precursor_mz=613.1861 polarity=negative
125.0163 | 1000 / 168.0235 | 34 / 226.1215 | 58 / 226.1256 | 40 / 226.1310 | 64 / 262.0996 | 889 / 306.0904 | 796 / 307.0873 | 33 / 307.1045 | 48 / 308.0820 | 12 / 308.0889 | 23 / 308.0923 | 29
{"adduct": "[2M-H]-", "formula": "C16H18ClNO3", "fragments": "306.0904 C16H17ClNO3-; 262.0996 C15H17ClNO-; 226.1256 C15H16NO-; 168.0235 C8H7ClNO-; 125.0163 C7H6Cl-", "groups": "carboxylic acid; amide; benzene ring; piperidine; aryl chloride", "smiles": "Cc1cc(Cl)ccc1C(=O)N1CCC2(CC1)CC2C(=O)O", "name": "6-(4-chloro-2-methylbenzoyl)-6-azaspiro[2.5]octane-1-carboxylic acid", "instrument": "Bruker timsTOF Pro 2", "collision_energy": "60 eV", "ccs": "241.0"}
